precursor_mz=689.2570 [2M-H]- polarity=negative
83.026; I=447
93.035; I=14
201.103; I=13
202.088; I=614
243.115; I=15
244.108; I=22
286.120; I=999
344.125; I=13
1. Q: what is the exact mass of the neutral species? 345.1325
2. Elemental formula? C17H19N3O5
3. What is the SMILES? Cc1nc(C2(NC(=O)c3ccc(OCC(=O)O)cc3)CCCC2)no1
4. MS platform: Bruker timsTOF Pro 2
5. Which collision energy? 60 eV
6. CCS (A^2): 246.8
